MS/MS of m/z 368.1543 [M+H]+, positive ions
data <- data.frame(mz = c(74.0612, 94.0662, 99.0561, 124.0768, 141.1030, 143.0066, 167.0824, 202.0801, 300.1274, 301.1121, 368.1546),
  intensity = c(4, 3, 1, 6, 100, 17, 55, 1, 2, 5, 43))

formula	C18H23ClFN3O2
smiles	CC(C)(CNC(=O)N1CC(NC(=O)C2CC2)C1)c1cccc(Cl)c1F
instrument	Bruker timsTOF Pro 2
collision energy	stepped 20/40/60 eV
ccs	182.8
